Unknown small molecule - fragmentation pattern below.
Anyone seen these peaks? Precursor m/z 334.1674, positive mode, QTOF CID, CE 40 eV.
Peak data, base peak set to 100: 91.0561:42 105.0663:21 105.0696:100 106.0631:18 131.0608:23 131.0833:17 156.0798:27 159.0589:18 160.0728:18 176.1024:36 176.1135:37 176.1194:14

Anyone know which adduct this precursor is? [M+H]+. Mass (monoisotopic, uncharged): 333.1590. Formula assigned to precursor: C19H20N5O+. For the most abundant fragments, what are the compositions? 156.0798 C11H10N+; 106.0631 C7H8N+; 105.0696 C8H9+. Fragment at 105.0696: C8H9+. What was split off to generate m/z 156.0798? C8H10N4O. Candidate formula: C19H19N5O. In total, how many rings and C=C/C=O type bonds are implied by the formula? 13. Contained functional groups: amide; benzene ring. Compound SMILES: O=C(Cc1ccc(-n2cnnn2)cc1)NCC1CC1c1ccccc1.
